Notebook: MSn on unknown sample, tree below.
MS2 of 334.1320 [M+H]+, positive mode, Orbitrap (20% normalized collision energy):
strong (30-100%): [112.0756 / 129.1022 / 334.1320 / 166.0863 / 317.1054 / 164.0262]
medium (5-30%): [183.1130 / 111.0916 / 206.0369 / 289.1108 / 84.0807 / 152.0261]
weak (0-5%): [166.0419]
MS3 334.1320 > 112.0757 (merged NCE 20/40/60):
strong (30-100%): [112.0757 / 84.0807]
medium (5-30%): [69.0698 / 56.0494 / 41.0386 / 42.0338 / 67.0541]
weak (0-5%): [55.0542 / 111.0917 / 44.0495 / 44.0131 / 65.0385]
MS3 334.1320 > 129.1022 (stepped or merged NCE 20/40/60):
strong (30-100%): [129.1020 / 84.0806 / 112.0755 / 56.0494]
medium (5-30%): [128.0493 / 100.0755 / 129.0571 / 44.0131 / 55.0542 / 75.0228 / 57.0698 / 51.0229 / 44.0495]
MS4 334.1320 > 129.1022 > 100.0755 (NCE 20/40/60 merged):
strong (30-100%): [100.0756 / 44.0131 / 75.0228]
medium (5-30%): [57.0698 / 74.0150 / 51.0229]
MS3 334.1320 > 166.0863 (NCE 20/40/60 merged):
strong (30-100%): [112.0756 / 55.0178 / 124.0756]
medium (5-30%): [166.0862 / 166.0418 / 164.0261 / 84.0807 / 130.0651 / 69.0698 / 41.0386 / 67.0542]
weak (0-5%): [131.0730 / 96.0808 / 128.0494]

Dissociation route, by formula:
C17H21ClN3O2+ -(C11H11ClN2O)-> C6H10NO+
C17H21ClN3O2+ -(C11H8ClNO)-> C6H13N2O+ -(CH3N)-> C5H10NO+
C17H21ClN3O2+ -(C8H9ClN2)-> C9H12NO2+
{"formula": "C17H20ClN3O2", "smiles": "NC(=O)C1CCCN(C(=O)CCn2ccc3cc(Cl)ccc32)C1"}
